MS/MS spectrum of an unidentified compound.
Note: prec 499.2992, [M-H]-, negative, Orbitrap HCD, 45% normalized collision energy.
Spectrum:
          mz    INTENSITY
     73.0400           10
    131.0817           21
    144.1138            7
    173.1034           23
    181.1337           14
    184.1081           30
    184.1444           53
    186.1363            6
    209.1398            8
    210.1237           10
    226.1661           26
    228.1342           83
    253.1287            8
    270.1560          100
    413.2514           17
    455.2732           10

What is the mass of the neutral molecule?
500.3071
Molecular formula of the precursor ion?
C21H39N8O6-
Label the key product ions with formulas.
455.2732 C19H35N8O5-; 413.2514 C18H33N6O5-; 270.1560 C11H20N5O3-; 186.1363 C7H16N5O-; 144.1138 C6H14N3O-
State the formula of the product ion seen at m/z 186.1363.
C7H16N5O-
What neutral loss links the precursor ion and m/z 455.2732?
C2H4O
What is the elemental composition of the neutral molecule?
C21H40N8O6
Note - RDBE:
6
Compound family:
Polypeptides
Present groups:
carboxylic acid; amide; alcohol; primary amine; guanidine; pyrrolidine
Structure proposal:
C(=O)(O)C(CCCN=C(N)N)NC(=O)C1CCCN1C(=O)C(CCCCN)NC(=O)C(N)C(C)O
Compound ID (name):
Tuftsin
